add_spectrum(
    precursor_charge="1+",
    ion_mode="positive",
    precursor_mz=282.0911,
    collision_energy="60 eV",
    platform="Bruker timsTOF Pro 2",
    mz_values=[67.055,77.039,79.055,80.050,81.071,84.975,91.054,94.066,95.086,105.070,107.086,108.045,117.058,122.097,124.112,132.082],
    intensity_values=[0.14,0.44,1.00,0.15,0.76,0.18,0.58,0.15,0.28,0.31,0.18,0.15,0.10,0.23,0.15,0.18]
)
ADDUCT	[M+H]+
FORMULA	C12H15N3O3S
SMILES	O=C(O)C1CC2CCCCC2N1C(=O)c1cnns1
